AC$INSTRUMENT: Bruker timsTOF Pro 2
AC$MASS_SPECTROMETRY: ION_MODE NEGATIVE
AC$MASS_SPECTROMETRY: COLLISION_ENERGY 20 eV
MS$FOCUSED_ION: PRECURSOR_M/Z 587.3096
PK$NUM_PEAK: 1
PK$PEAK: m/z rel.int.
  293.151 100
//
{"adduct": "[2M-H]-", "formula": "C15H22N2O4", "fragments": "293.151 C15H21N2O4-"}
